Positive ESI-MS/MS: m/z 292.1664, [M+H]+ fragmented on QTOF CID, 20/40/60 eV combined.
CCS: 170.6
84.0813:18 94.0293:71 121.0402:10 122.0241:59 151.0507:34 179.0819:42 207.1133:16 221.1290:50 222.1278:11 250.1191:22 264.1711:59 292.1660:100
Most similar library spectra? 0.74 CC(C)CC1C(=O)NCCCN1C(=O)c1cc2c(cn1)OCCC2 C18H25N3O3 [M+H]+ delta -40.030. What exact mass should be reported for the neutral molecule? 291.1583. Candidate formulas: C13H26NO4P (-2.8 ppm), C15H21N3O3 (+2.9 ppm), C14H26ClNO3 (-3.4 ppm), C15H21F4N (-6.5 ppm), C8H18FN9O2 (+8.2 ppm); 15 CHNOPSFCl formulas within 10 ppm. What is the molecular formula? C15H21N3O3. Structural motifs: amide, lactam, pyridine. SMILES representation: CC(C)Oc1ccc(C(=O)N2CCCNC(=O)C2C)nc1.
